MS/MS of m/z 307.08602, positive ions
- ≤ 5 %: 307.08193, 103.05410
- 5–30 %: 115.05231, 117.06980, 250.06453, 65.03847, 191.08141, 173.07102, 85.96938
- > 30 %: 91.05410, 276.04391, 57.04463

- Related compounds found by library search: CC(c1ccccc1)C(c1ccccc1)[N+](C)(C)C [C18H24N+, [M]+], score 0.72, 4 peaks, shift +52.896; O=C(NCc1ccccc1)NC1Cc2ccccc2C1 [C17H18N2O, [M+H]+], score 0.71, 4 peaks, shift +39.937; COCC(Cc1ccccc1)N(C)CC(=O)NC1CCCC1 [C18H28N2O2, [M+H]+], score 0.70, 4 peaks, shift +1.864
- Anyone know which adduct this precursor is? [M+H]+
- Elemental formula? C13H14N4O3S
- Losses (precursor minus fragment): CH5N (methylamine) to 276.04391
- Candidate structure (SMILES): CNC(=O)NC(=O)CSc1nnc(Cc2ccccc2)o1
- Which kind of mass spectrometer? Orbitrap ID-X, MSn scans merged into one pseudo-MS2
- Collision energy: stepped or merged NCE 15/20/40/60
